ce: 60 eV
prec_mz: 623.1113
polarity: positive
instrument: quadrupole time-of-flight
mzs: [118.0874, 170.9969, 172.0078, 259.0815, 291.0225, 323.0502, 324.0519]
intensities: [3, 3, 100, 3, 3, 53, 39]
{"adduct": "[2M+Na]+", "formula": "C12H16N2O3S2", "smiles": "C(CC)(CS(=O)(=O)Nc1nsc2ccccc12)OC"}
